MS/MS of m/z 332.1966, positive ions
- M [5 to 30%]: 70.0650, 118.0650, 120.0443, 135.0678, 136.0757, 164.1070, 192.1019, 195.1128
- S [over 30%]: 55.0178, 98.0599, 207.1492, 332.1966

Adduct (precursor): [M+H]+
Formula: C18H25N3O3
What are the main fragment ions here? 207.1492 C12H19N2O+, 195.1128 C10H15N2O2+, 164.1070 C10H14NO+, 136.0757 C8H10NO+, 118.0650 C8H8N+, 98.0599 C5H8NO+, 70.0650 C4H8N+, 55.0178 C3H3O+
Unsaturation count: 8
Propose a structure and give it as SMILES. CCOc1ccccc1N1CCN(C(=O)C2CCCC(=O)N2)CC1
Which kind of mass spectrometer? Orbitrap ID-X
CE: merged NCE 20/30/60
